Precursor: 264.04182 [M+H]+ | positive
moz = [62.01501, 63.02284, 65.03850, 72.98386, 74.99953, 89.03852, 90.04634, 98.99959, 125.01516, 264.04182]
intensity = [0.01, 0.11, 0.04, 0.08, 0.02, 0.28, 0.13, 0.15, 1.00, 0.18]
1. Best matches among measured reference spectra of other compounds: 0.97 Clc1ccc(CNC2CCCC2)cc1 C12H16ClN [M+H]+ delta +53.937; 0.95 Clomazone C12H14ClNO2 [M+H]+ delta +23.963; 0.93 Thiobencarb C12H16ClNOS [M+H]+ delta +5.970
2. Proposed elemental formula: C13H10ClNO3
3. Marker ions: 125.01516 = chlorobenzyl
4. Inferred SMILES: O=C(O)c1ccc(=O)n(Cc2ccccc2Cl)c1
5. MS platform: Orbitrap ID-X, MSn scans merged into one pseudo-MS2
6. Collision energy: NCE 15/20/40/60 merged
